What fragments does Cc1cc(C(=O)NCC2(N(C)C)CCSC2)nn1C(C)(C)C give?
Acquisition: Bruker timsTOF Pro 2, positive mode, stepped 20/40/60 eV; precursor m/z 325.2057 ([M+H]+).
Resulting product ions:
high, 30-100%: 325.2068, 280.1488, 109.0403, 99.0269. mid, 5-30%: 224.0860, 138.0671. low, 0-5%: 194.1298, 165.1030, 144.0849, 126.0671.
Ion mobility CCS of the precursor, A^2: 184.5
